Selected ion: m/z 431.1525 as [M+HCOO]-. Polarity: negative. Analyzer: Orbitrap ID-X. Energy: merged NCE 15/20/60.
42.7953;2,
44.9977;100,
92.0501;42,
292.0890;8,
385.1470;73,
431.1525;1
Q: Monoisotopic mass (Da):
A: 386.1543
Q: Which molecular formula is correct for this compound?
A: C23H19FN4O
Q: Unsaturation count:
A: 16
Q: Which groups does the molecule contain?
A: amide; benzene ring; pyridine; pyrazole; aryl fluoride
Q: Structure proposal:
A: O=C(Cc1cccnc1)NCc1cn(-c2ccccc2)nc1-c1ccc(F)cc1
